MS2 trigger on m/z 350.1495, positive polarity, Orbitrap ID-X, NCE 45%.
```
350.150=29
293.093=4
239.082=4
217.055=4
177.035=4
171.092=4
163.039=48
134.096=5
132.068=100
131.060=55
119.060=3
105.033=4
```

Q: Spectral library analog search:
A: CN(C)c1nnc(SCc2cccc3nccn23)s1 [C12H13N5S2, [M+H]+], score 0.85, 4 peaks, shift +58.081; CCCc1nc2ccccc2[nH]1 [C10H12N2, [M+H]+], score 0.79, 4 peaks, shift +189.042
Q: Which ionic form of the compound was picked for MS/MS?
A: [M+H]+
Q: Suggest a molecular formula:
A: C20H19N3O3
Q: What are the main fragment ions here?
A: 171.092 C11H11N2+; 163.039 C9H7O3+; 134.096 C9H12N+; 132.068 C8H8N2+; 131.060 C8H7N2+
Q: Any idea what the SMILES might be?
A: COC(=O)c1ccc(C(=O)N(Cc2cnc3ccccn23)C2CC2)cc1
